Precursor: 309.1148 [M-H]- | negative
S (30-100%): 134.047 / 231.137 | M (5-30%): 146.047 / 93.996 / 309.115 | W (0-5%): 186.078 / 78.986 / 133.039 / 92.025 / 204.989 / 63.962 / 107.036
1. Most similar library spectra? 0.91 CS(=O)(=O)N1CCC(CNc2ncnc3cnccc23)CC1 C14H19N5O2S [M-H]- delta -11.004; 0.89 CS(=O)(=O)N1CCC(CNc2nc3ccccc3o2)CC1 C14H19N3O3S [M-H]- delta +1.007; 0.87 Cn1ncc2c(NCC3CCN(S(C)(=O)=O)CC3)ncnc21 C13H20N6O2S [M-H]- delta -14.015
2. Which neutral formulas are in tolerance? C10H12F2N10 (+2.0 ppm), C10H23N4O3PS (-2.5 ppm), C12H18N6O2S (+2.8 ppm), C11H20ClFN4O3 (+4.1 ppm), C10H20FN4O4P (+4.7 ppm); 19 CHNOPSFCl formulas within 5 ppm
3. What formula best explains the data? C12H18N6O2S
4. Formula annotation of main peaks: 231.137 C11H15N6-; 186.078 C9H8N5-; 146.047 C6H4N5-; 134.047 C5H4N5-; 133.039 C5H3N5-; 93.996 CH4NO2S-; 78.986 CH3O2S-
5. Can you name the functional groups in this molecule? sulfonamide; piperidine; pyrazole; pyrimidine
6. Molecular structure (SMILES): C(Nc1ncnc2[nH]ncc12)C1CCN(S(C)(=O)=O)CC1
7. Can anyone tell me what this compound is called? N-[(1-methanesulfonylpiperidin-4-yl)methyl]-1H-pyrazolo[3,4-d]pyrimidin-4-amine
8. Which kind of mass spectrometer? Orbitrap ID-X
9. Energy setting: 45% (normalized)
